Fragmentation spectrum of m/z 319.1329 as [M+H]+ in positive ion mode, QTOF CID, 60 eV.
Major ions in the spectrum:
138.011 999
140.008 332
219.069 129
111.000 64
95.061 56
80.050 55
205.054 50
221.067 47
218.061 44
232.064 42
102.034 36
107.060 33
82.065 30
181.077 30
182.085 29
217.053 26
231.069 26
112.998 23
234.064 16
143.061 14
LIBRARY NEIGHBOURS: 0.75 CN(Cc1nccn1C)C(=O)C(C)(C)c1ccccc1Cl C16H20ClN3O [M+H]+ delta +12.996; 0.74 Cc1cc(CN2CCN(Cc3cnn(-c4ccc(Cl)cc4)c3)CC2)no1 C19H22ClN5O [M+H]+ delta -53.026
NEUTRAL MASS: 318.1247
FORMULA: C16H19ClN4O
FRAGMENTS: 219.069 C12H12ClN2+; 111.000 C6H4Cl+; 95.061 C5H7N2+
RDBE: 9
SMILES: CNC(=O)CN(C)Cc1cc(C)nc(-c2ccc(Cl)cc2)n1
